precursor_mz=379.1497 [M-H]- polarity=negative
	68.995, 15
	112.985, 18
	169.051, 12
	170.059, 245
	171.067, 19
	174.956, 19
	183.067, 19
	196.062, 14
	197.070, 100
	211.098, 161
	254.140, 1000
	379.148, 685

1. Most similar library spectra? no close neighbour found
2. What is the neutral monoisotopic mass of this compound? 380.1572
3. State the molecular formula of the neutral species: C17H19F3N6O
4. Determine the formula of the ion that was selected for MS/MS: C17H18F3N6O-
5. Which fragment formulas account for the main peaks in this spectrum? 254.140 C14H16N5-, 211.098 C12H11N4-, 170.059 C9H6N4-
6. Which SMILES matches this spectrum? c1nc2cnc3[nH]ccc3n2c1C1CN(C(=O)NCC(F)(F)F)CC1CC
7. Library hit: Upadacitinib
8. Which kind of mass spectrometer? Orbitrap ID-X
9. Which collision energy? merged NCE 20/30/60
